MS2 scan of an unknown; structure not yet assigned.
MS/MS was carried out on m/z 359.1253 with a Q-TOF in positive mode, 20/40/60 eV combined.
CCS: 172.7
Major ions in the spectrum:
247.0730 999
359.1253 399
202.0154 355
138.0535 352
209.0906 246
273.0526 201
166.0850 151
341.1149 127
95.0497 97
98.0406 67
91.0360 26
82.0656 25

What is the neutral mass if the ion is [M+H]+? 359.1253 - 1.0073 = 358.1180 Da.
98 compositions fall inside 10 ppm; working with C13H21F3N2O4S (+1.7 ppm; RDBE 3).
Taking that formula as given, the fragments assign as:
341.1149 C13H20F3N2O3S+, loss of water (H2O)
273.0526 C8H12F3N2O3S+, loss of C5H10O
247.0730 C7H14F3N2O2S+, loss of C6H8O2
202.0154 C5H7F3NO2S+, loss of C8H15NO2
166.0850 C7H11F3N+, loss of C6H11NO4S
138.0535 C5H7F3N+, loss of C8H15NO4S
Putative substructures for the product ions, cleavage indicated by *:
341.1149 *C(C(=O)N1CC(C(F)(F)F)C(S(=O)(=O)N(C)C)C1)C1CCC1
273.0526 *C(=O)N1CC(C(F)(F)F)C(S(=O)(=O)N(C)C)C1
247.0730 *N1CC(C(F)(F)F)C(S(=O)(=O)N(C)C)C1
138.0535 *C1CN(*)CC1C(F)(F)F
Final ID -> CN(C)S(=O)(=O)C1CN(C(=O)C(O)C2CCC2)CC1C(F)(F)F | C13H21F3N2O4S
